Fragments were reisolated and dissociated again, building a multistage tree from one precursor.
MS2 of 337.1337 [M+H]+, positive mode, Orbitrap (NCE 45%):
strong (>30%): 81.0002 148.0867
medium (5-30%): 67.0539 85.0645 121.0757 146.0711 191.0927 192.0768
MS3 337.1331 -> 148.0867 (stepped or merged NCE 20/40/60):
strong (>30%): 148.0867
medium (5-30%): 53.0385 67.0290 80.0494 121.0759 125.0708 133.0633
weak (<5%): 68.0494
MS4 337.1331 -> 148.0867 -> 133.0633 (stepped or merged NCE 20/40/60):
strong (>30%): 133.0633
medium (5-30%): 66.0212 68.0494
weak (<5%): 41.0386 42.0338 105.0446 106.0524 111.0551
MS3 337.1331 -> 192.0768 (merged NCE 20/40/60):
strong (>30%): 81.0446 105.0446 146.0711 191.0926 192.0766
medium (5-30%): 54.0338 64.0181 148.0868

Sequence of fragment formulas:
C15H21N4O3S+ -(C7H11NO3S)-> C8H10N3+ -(CH3)-> C7H7N3+
Q: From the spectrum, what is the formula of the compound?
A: C15H20N4O3S
Q: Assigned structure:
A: Cc1cc(C(=O)NC(C)C2(S(C)(=O)=O)CC2)n2nc(C)cc2n1
